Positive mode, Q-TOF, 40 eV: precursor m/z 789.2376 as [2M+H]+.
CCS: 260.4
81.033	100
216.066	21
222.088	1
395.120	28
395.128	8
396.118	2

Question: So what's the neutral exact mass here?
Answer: 394.1140
Question: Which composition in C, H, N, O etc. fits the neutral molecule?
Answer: C19H17F3N2O4
Question: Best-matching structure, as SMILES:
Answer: O=C(c1ccc(CN2C(=O)CCC2=O)cc1)N(Cc1ccco1)CC(F)(F)F
